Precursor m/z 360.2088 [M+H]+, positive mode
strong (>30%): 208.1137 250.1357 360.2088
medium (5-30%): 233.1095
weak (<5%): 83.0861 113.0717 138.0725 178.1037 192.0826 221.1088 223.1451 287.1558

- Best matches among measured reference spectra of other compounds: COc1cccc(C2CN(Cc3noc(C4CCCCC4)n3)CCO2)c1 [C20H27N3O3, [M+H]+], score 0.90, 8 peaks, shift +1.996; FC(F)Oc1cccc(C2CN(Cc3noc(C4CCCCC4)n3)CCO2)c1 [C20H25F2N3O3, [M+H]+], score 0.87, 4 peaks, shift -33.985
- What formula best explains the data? C20H26FN3O2
- Annotated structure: Cc1cc(C2CN(Cc3noc(C4CCCCC4)n3)CCO2)ccc1F
- Instrument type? Bruker timsTOF Pro 2
- Collision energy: 20 eV
- CCS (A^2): 197.4
